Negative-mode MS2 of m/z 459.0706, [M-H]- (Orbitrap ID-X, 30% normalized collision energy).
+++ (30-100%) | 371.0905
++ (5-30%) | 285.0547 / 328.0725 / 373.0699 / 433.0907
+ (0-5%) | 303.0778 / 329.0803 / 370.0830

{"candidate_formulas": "C12H20ClF2N8O3PS (+1.2 ppm), C25H16O9 (-3.4 ppm), C24H17ClN4O2S (+3.9 ppm); 213 CHNOPSFCl formulas within 5 ppm", "formula": "C25H16O9", "precursor_ion": "C25H15O9-", "rdbe": "18", "groups": "carboxylic acid, ester, lactone, benzene ring", "smiles": "CC(=O)Oc1ccc2c(c1)Oc1cc(OC(C)=O)ccc1C21OC(=O)c2cc(C(=O)O)ccc21", "name": "5-Carboxyfluorescein diacetate"}
